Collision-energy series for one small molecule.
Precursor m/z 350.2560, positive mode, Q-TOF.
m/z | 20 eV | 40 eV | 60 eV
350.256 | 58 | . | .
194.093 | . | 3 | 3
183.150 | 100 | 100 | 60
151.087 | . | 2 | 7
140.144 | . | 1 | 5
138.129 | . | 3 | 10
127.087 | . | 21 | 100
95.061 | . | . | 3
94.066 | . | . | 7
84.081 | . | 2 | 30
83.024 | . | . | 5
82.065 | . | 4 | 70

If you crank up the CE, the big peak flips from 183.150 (C10H19N2O+) to 127.087 (C6H11N2O+).
- Give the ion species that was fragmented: [M+H]+
- What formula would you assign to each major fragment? 183.150 C10H19N2O+, 127.087 C6H11N2O+, 84.081 C5H10N+, 82.065 C5H8N+
- What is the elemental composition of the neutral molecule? C18H31N5O2
- What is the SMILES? Cc1noc(C2CCN(C(=O)NCC3CCN(CC(C)C)C3)CC2)n1
